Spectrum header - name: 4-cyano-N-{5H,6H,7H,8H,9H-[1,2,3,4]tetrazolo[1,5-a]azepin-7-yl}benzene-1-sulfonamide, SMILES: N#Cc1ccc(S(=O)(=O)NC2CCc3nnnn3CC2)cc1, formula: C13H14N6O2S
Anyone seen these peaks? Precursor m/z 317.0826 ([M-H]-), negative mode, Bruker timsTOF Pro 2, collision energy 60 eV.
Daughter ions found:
102.0353 [100.0][C7H4N-] 115.0298 [2.7] 116.0509 [28.5] 117.0461 [72.0] 118.0308 [54.8] 141.0462 [2.2] 143.0625 [4.7] 165.9966 [3.1][C7H4NO2S-]
CCS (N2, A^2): 170.0
